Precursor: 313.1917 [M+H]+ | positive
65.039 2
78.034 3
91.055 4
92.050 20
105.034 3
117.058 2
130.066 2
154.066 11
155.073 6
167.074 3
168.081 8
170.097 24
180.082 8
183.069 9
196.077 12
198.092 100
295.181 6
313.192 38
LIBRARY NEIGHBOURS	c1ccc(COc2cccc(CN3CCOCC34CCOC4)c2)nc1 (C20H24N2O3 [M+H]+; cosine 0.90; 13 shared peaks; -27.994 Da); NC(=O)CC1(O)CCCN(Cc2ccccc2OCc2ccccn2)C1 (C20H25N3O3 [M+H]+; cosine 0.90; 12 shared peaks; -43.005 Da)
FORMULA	C19H24N2O2
DIAGNOSTIC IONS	91.055 = benzyl/tropylium
SMILES	OC1CCCCC1NCc1cccc(OCc2ccccn2)c1
INSTRUMENT	Bruker timsTOF Pro 2
COLLISION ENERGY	20/40/60 eV combined
CCS	173.9
